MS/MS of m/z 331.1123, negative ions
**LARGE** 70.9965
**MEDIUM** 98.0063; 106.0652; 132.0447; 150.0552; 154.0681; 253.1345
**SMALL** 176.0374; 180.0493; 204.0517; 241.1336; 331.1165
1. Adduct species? [M-H]-
2. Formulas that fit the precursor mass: C17H20N2O3S (+0.3 ppm), C17H17F5O (-1.1 ppm), C17H18ClFN4 (-2.5 ppm), C9H25ClN6OS2 (-7.2 ppm), C13H16N8OS (+8.4 ppm); 72 CHNOPSFCl formulas within 10 ppm
3. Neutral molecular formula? C17H20N2O3S
4. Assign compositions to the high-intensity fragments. 150.0552 C8H8NO2-, 132.0447 C8H6NO-, 98.0063 C4H4NS-
5. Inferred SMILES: Cc1ccc(C(=O)O)cc1NC(=O)Cc1csc(C(C)(C)C)n1
6. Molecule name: 3-[2-(2-tert-butyl-1,3-thiazol-4-yl)acetamido]-4-methylbenzoic acid
7. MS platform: Bruker timsTOF Pro 2
8. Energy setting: 40 eV
9. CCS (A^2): 179.9
